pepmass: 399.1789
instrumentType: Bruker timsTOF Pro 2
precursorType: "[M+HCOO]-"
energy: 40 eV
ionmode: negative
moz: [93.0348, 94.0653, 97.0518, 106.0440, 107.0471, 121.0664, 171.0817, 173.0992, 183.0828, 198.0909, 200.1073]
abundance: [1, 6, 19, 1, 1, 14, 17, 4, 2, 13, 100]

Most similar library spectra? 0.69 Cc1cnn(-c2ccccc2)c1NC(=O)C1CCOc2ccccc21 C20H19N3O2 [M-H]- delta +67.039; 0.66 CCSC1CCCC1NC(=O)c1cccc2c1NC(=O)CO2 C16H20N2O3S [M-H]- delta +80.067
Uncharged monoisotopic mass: 354.1804
So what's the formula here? C18H22N6O2
Which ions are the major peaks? 200.1073 C13H14NO-; 198.0909 C13H12NO-; 171.0817 C12H11O-; 121.0664 C8H9O-; 97.0518 C3H5N4-
Groups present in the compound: urea; benzene ring; piperidine
What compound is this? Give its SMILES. Cn1nnnc1CCNC(=O)N1CCC2(C=Cc3ccccc3O2)CC1
